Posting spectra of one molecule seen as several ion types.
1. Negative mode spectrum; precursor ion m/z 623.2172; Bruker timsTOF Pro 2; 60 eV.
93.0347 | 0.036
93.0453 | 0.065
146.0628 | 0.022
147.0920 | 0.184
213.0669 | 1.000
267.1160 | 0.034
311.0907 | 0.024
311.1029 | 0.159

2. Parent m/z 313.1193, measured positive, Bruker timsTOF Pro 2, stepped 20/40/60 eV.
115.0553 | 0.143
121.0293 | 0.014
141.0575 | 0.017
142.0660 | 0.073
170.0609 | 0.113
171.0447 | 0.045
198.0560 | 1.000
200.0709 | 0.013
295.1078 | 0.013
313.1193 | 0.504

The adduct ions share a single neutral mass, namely 312.1122 from 623.2172 as [2M-H]-, 312.1120 from 313.1193 as [M+H]+.
Formula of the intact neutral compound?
C17H16N2O4
Q: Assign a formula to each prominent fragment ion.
from the [M+H]+ precursor, 198.0560 C12H8NO2+, 171.0447 C11H7O2+, 170.0609 C11H8NO+, 142.0660 C10H8N+
Resolved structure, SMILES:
O=C(O)C1CCN(C(=O)c2ccccc2Oc2cccnc2)C1
